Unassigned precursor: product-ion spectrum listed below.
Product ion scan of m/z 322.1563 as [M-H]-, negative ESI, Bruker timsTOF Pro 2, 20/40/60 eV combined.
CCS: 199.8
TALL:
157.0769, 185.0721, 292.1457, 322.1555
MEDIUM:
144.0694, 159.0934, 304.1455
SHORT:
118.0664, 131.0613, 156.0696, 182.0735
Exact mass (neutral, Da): 323.1634
Identify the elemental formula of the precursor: C19H20N3O2-
Write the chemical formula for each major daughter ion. 292.1457 C18H18N3O-, 185.0721 C11H9N2O-, 157.0769 C10H9N2-
m/z 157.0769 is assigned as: C10H9N2-
Neutral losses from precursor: CH2O (formaldehyde) to 292.1457
Elemental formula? C19H21N3O2
double_bond_equivalents: 11
Identify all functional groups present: amide, alcohol, benzene ring, imidazole
Proposed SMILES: c1(C(CO)NC(=O)CCc2nc3c(C)cccc3[nH]2)ccccc1
Identify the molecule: N-(2-hydroxy-1-phenylethyl)-3-(4-methyl-1H-1,3-benzodiazol-2-yl)propanamide
